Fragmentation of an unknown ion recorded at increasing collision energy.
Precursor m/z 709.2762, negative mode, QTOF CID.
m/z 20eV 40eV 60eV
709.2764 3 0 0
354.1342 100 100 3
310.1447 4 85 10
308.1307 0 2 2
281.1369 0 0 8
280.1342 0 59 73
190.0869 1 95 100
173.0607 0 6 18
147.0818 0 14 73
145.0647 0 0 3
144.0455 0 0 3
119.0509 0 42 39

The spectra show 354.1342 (C20H20NO5-) as the strongest signal at low energy, with 190.0869 (C11H12NO2-) taking its place at high energy.
ADDUCT	[2M-H]-
FRAGMENTS	354.1342 C20H20NO5-, 310.1447 C19H20NO3-, 280.1342 C18H18NO2-, 190.0869 C11H12NO2-, 173.0607 C11H9O2-, 147.0818 C10H11O-, 119.0509 C8H7O-
FORMULA	C20H21NO5
SMILES	COc1ccc(CNC(=O)CC2CCOc3ccccc32)cc1C(=O)O
NAME	5-{[2-(3,4-dihydro-2H-1-benzopyran-4-yl)acetamido]methyl}-2-methoxybenzoic acid
